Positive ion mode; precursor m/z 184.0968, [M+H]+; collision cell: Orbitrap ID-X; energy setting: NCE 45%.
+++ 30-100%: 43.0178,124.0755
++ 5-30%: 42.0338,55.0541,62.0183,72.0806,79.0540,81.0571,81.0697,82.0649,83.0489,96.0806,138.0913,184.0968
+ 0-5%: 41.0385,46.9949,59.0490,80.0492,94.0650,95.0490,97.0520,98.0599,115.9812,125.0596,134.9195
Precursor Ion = C9H14NO3+
Neutral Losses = CH2O2 (formic acid (or H2O + CO)) to 138.0913
Formula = C9H13NO3
Smiles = Cc1noc(C)c1C(C)(C)C(=O)O
